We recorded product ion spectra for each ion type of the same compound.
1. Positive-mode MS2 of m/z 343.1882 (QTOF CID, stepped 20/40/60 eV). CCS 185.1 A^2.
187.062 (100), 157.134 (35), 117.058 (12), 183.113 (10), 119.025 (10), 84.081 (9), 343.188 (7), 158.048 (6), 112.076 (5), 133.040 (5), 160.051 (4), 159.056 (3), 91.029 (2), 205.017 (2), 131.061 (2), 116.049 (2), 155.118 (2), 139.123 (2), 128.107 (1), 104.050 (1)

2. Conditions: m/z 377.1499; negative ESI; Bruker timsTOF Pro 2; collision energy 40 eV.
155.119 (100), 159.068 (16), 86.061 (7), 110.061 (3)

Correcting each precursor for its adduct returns 342.1809 from 343.1882 as [M+H]+, 342.1805 from 377.1499 as [M+Cl]-.
- Which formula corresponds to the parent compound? C17H22N6O2
- What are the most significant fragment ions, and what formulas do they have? from the [M+Cl]- precursor, 159.068 C8H7N4-, 155.119 C8H15N2O-, 86.061 C4H8NO-
- Top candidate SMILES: CCNC(=O)C1CCCN(C(=O)Nc2ccc(-n3cccn3)nc2)C1
